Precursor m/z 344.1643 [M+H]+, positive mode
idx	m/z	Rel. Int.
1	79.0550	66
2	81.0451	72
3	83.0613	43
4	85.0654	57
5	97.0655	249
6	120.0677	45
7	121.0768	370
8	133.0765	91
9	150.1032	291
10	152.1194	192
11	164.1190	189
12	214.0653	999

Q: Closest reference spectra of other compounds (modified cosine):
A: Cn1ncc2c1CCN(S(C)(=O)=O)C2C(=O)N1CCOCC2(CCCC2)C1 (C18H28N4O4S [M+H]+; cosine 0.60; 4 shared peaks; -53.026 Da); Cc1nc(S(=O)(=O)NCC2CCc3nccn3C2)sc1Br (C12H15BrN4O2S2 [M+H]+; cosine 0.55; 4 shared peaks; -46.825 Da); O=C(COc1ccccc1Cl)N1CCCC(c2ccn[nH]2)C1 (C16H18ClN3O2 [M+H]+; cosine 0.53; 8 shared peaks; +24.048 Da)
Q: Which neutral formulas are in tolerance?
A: C15H25N3O4S (+1.3 ppm), C16H21N7S (-2.6 ppm), C17H27Cl2N3 (-3.4 ppm), C14H28Cl2FN3O (-6.8 ppm), C12H21N7O5 (-9.9 ppm); 50 CHNOPSFCl formulas within 10 ppm
Q: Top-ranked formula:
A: C15H25N3O4S
Q: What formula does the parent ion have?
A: C15H26N3O4S+
Q: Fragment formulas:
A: 214.0653 C8H12N3O2S+; 152.1194 C8H14N3+; 150.1032 C8H12N3+; 133.0765 C8H9N2+; 121.0768 C7H9N2+; 97.0655 C6H9O+; 81.0451 C4H5N2+; 79.0550 C6H7+
Q: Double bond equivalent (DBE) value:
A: 5
Q: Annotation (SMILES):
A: COC(CS(=O)(=O)N1CCCC(c2ccn[nH]2)C1)C1CCOC1
Q: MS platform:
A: Bruker timsTOF Pro 2
Q: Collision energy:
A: 40 eV
Q: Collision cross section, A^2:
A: 178.2
